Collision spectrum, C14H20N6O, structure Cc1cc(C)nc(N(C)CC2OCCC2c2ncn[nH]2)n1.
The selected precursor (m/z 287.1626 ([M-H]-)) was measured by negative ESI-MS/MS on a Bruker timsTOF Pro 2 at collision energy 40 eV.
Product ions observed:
mass=106.042, height=2 = C5H4N3- / mass=108.057, height=2 = C5H6N3- / mass=120.056, height=27 = C6H6N3- / mass=122.071, height=4 = C6H8N3- / mass=134.072, height=2 = C7H8N3- / mass=136.087, height=100 = C7H10N3- / mass=146.072, height=2 = C8H8N3- / mass=227.104, height=8 = C11H11N6-
CCS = 176.3
